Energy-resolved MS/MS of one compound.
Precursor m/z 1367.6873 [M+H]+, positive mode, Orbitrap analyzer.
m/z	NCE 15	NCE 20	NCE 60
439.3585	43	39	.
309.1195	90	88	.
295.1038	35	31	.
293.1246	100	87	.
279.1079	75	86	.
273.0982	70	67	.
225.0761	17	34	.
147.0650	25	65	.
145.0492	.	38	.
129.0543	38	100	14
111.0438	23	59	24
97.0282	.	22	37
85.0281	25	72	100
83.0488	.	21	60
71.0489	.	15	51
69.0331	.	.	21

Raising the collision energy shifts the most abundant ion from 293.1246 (C12H21O8+) to 85.0281 (C4H5O2+).
Fragments: 309.1195 C12H21O9+, 295.1038 C11H19O9+, 293.1246 C12H21O8+, 279.1079 C11H19O8+, 273.0982 C12H17O7+, 147.0650 C6H11O4+, 145.0492 C6H9O4+, 129.0543 C6H9O3+
Formula: C65H106O30
Class: Lipids and lipid-like molecules / Prenol lipids
Name: Raddeanoside R8
Smiles: CC1OC(OC2C(CO)OC(OCC3OC(OC(=O)C45CCC(C)(C)CC4C4=CCC6C7(C)CCC(OC8OCC(O)C(O)C8OC8OC(CO)C(O)C(O)C8OC8OC(C)C(O)C(O)C8O)C(C)(C)C7CCC6(C)C4(C)CC5)C(O)C(O)C3O)C(O)C2O)C(O)C(O)C1O
